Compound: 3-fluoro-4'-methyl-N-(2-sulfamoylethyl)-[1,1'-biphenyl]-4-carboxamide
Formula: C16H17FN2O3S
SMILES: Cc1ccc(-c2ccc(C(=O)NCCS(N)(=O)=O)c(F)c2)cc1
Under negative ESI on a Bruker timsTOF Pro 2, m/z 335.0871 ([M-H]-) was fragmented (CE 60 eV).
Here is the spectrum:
61.9704 7 NOS-
63.9615 13 O2S-
78.9735 74 HNO2S-
79.9813 100 H2NO2S-
93.9965 17 CH4NO2S-
105.9957 8 C2H4NO2S-
115.0548 28
165.0712 25 C13H9-
182.0969 4 C13H12N-
Collision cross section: 188.0
